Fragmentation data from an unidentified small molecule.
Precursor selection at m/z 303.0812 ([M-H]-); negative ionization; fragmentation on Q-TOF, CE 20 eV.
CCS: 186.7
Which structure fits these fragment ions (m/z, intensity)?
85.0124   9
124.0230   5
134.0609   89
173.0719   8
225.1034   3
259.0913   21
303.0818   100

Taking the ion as [M-H]-, the neutral mass is 303.0812 + 1.0073 = 304.0885 Da.
Exam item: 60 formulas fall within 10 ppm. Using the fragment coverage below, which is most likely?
C15H16N2O3S +1.0 ppm, 100%
C12H17FN2O4S -2.7 ppm, 100%
C9H17N6O2PS +4.4 ppm, 100%
Parsimony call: C15H16N2O3S (+1.0 ppm, RDBE 9) beats C12H17FN2O4S, which covers the fragments equally but needs more heteroatom kinds.
Observed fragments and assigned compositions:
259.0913 C14H15N2OS-, loss of carbon dioxide (CO2)
134.0609 C8H8NO-, loss of C7H7NO2S
124.0230 C6H6NS-, loss of C9H9NO3
Fragments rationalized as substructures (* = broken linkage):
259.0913 *c1cc(C)cc(C(=O)NCc2nc(C)c(C)s2)c1
134.0609 *NC(=O)c1cc(*)cc(C)c1
124.0230 *Cc1nc(C)c(C)s1
Identified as Cc1cc(C(=O)O)cc(C(=O)NCc2nc(C)c(C)s2)c1 (molecular formula C15H16N2O3S).
